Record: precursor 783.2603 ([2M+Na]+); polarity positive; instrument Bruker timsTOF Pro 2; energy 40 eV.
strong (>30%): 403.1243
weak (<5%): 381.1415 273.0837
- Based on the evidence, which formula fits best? C19H19F3N2O3
- Identify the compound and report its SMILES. COc1ccc(C2CCCN2C(=O)c2ccc(OCC(F)(F)F)nc2)cc1
